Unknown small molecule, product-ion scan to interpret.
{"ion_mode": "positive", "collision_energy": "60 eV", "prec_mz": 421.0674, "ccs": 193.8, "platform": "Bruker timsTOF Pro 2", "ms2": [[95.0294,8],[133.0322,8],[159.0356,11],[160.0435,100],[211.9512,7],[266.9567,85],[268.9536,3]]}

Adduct [M+H]+ -> M = 421.0674 - 1.0073 = 420.0601 Da
Allowing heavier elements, C18H18BrFN4O2 fits at +1.0 ppm (RDBE 11).
Fragment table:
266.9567 C10H5BrFN2O+, loss of C8H14N2O
160.0435 C9H5FN2+, loss of C9H14BrN2O2
159.0356 C9H4FN2+, loss of C9H15BrN2O2
95.0294 C6H4F+, loss of C12H15BrN4O2
Parts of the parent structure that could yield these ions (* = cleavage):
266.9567 *C(=O)c1nn(-c2ccc(F)cc2)cc1Br
160.0435 *c1cn(-c2ccc(F)cc2)nc1*
159.0356 *c1cn(-c2ccc(F)cc2)nc1*
95.0294 *c1ccc(F)cc1
Pretty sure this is 8-[4-bromo-1-(4-fluorophenyl)-1H-pyrazole-3-carbonyl]-2,8-diazaspiro[4.5]decan-3-one, C18H18BrFN4O2, SMILES c1c(Br)c(C(=O)N2CCC3(CC2)CNC(=O)C3)nn1-c1ccc(F)cc1.
